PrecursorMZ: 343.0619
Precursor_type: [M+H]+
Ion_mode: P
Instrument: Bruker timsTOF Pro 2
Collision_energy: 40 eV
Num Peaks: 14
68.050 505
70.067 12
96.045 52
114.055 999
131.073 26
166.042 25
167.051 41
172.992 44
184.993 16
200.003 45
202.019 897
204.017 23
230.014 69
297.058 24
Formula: C15H16Cl2N2O3
Smiles: C(=O)(O)C1CCC(C(=O)N2CCc3ccc(Cl)c(Cl)c3C2)N1
